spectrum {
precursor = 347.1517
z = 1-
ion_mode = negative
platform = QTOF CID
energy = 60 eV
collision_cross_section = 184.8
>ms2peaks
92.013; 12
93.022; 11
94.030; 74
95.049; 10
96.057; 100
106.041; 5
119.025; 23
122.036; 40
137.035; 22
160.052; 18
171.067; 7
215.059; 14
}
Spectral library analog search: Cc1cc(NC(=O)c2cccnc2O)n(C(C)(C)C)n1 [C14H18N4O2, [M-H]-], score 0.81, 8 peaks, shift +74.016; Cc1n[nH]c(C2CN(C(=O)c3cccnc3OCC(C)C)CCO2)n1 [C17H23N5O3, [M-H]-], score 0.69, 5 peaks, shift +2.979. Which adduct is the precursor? [M-H]-. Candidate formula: C20H20N4O2. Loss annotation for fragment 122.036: C15H15NO. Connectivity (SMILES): Cc1cnn(C2CCCc3ccccc32)c1NC(=O)c1cccnc1O.
